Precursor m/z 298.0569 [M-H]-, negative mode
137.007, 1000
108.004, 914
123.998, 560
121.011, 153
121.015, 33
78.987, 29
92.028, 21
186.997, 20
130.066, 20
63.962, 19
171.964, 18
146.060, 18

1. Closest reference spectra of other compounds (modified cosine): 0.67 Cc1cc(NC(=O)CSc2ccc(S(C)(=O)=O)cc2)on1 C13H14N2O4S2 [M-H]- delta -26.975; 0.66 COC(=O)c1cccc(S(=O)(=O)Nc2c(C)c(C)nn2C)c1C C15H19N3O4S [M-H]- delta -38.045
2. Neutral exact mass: 299.0650
3. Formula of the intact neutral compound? C13H17NO3S2
4. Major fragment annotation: 137.007 C7H5OS-; 123.998 C6H4OS-; 108.004 C6H4S-
5. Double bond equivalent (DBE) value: 6
6. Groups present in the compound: amide, sulfone, thioether, benzene ring
7. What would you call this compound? 2-[(4-methanesulfonylphenyl)sulfanyl]-N-(prop-2-en-1-yl)propanamide
8. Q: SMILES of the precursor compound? C=CCNC(=O)C(C)Sc1ccc(S(C)(=O)=O)cc1
9. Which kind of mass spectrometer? Bruker timsTOF Pro 2
10. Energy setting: 60 eV
11. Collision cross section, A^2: 170.2
